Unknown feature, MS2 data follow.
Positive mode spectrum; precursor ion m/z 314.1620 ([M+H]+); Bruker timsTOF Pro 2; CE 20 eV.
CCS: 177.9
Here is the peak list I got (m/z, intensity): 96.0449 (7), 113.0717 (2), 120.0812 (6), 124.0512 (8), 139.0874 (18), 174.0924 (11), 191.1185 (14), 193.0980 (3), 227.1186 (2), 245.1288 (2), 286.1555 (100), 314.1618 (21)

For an [M+H]+ ion, the uncharged species has mass 314.1620 - 1.0073 = 313.1547 Da.
27 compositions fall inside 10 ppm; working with C16H19N5O2 (+2.7 ppm; RDBE 10).
Main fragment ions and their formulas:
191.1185 C11H15N2O+, loss of C5H5N3O
174.0924 C11H12NO+, loss of C5H8N4O
139.0874 C7H11N2O+, loss of C9H9N3O
124.0512 C5H6N3O+, loss of C11H14N2O
120.0812 C8H10N+, loss of C8H10N4O2
96.0449 C5H6NO+, loss of C11H14N4O
Annotation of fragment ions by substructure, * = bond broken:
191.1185 *NC1CC(C)N(c2ccccc2)C1=O
174.0924 *C1CC(C)N(c2ccccc2)C1=O
124.0512 *C(=O)Cc1cnnn1C
120.0812 *C(C)N(*)c1ccccc1
Record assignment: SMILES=CC1CC(NC(=O)Cc2cnnn2C)C(=O)N1c1ccccc1; formula=C16H19N5O2
